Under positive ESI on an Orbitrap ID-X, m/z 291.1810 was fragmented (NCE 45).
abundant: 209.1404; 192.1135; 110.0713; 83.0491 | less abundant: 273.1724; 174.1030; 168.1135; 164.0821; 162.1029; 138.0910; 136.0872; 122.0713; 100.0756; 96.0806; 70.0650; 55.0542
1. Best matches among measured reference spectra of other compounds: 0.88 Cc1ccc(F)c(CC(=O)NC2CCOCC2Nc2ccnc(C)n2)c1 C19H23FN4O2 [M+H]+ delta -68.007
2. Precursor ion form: [M+H]+
3. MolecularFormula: C15H22N4O2
4. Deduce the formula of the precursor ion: C15H23N4O2+
5. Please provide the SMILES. Cc1nccc(NC2COCCC2NC(=O)C2CC2C)n1
